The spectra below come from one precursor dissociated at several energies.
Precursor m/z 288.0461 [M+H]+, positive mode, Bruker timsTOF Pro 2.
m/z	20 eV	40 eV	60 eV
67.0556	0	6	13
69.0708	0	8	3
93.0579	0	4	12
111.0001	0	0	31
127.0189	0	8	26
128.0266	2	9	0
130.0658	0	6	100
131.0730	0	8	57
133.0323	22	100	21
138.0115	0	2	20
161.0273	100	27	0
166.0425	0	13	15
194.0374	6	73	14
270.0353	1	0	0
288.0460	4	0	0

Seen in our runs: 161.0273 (C6H9O3S+) tops the low-energy scan, 130.0658 (C9H8N+) tops the high-energy scan.
{"formula": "C12H14ClNO3S", "smiles": "c1cc(Cl)cc(NC(=O)CC2CCS(=O)(=O)C2)c1"}
